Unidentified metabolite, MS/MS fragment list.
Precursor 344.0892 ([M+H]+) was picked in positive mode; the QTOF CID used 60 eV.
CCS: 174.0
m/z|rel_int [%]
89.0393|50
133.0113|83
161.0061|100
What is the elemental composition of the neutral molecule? C17H17N3OS2
Assigned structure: O=C(c1cc2ccccc2s1)N1CCCN(c2nccs2)CC1
